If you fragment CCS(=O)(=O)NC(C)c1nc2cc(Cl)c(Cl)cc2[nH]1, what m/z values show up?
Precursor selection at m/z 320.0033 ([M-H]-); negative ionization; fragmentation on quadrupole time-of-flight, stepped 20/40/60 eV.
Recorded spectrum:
78.9725 [8]
79.9805 [18]
108.0120 [28]
121.9799 [2]
175.0070 [15]
184.9675 [5]
210.9838 [100]
228.0095 [10]
320.0028 [83]
CCS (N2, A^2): 176.2
